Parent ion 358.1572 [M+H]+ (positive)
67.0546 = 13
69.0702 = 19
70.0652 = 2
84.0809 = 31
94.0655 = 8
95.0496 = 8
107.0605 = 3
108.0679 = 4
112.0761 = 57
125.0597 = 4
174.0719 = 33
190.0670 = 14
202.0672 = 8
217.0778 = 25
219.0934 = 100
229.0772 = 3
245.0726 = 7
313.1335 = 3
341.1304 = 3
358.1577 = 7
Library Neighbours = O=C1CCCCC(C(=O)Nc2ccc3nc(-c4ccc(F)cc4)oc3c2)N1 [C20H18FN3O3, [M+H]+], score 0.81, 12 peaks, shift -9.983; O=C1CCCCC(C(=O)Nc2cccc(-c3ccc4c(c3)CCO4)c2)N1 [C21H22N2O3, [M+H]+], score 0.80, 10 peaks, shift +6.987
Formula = C19H20FN3O3
Precursor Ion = C19H21FN3O3+
Smiles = O=C1CCCCC(C(=O)NCc2ccnc(Oc3ccc(F)cc3)c2)N1
Instrument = Bruker timsTOF Pro 2
Collision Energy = 40 eV
Ccs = 184.5
